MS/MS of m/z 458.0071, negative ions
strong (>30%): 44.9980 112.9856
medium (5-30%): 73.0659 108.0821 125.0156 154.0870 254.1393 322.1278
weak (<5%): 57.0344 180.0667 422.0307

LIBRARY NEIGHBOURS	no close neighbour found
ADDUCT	[M+Cl]-
FORMULA	C19H18ClNO4S2
FRAGMENTS	422.0307 C19H17ClNO4S2-; 154.0870 C8H12NO2-; 108.0821 C7H10N-; 57.0344 C3H5O-
SMILES	O=C(NCCc1cccs1)c1ccc(CS(=O)(=O)Cc2ccccc2Cl)o1
INSTRUMENT	Orbitrap ID-X, MSn scans merged into one pseudo-MS2
COLLISION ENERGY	stepped or merged NCE 15/20/40/60
